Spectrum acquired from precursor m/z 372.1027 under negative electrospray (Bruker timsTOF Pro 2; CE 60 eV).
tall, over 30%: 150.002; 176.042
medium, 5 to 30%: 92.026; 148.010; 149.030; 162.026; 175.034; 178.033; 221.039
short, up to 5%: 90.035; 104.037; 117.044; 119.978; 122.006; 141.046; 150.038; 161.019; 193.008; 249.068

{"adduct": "[M-H]-", "neutral_mass": "373.1096", "precursor_ion": "C18H18N3O4S-", "formula": "C18H19N3O4S", "rdbe": "11", "groups": "amide, nitro, benzene ring, thiophene", "smiles": "CCNC(=O)c1c(NC(=O)c2ccccc2[N+](=O)[O-])sc2c1CCCC2", "name": "N-ethyl-2-(2-nitrobenzamido)-4,5,6,7-tetrahydro-1-benzothiophene-3-carboxamide"}
